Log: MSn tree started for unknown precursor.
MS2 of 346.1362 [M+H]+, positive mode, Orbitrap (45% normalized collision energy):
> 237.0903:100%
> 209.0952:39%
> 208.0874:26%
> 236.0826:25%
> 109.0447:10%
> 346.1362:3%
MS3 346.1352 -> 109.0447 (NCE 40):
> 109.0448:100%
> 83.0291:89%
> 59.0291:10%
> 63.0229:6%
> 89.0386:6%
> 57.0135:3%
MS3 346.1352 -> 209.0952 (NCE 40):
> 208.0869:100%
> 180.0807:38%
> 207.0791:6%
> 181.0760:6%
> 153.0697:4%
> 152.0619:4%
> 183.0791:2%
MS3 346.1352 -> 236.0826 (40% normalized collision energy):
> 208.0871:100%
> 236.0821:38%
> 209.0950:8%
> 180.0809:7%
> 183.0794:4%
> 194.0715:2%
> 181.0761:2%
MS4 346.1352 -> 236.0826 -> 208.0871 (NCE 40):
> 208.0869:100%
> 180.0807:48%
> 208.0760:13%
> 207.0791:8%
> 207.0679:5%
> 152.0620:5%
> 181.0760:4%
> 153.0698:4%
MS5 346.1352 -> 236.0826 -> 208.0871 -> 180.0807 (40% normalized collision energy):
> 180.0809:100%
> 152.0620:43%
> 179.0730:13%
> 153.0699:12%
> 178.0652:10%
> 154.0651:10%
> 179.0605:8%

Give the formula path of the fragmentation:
C21H17FN3O+ -(C14H11N3O)-> C7H6F+
C21H17FN3O+ -(C7H7F)-> C14H10N3O+ -(CO)-> C13H10N3+ -(N2)-> C13H10N+
Question: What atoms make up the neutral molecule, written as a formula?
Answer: C21H16FN3O
Question: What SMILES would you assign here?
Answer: c1cnccc1-c1cn[nH]c1-c1cccc(OCc2ccc(F)cc2)c1
Question: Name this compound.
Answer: LolCDE-IN-1
